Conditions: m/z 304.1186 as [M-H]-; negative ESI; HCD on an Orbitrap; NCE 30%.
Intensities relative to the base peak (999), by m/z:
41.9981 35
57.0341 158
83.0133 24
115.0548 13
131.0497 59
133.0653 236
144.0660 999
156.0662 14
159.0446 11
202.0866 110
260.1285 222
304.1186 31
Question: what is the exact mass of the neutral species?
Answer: 305.1263
Question: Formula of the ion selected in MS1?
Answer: C16H18NO5-
Question: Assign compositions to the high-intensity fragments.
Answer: 260.1285 C15H18NO3-; 202.0866 C12H12NO2-; 144.0660 C6H10NO3-; 133.0653 C9H9O-; 57.0341 C3H5O-
Question: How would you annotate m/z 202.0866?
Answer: C12H12NO2-
Question: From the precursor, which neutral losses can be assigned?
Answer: CO2 (carbon dioxide) to 260.1285
Question: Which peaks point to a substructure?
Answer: 41.9981 = cyanate
Question: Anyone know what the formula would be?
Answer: C16H19NO5
Question: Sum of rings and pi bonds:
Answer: 8
Question: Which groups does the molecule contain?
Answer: carboxylic acid; amide; benzene ring; morpholine
Question: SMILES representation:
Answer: O=C(O)CC1COCCN1C(=O)C1OCCc2ccccc21
